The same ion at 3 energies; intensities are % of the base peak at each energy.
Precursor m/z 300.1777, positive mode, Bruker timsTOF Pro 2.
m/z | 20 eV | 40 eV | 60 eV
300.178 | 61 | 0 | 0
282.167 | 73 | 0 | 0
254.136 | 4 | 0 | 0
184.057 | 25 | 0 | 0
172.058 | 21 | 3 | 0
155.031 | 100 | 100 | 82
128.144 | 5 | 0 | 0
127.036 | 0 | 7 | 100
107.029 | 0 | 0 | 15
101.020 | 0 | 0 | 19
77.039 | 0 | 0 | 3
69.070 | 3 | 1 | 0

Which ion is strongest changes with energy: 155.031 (C8H5F2O+) at the low end, 127.036 (C7H5F2+) at the high end.
How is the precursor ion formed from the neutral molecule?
[M+H]+
Fragment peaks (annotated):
282.167 C16H22F2NO+; 184.057 C9H8F2NO+; 172.058 C8H8F2NO+; 155.031 C8H5F2O+; 127.036 C7H5F2+; 107.029 C7H4F+
Formula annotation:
C16H23F2NO2
Structure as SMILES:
CCC(CC)(CCO)CNC(=O)c1cc(C)c(F)cc1F
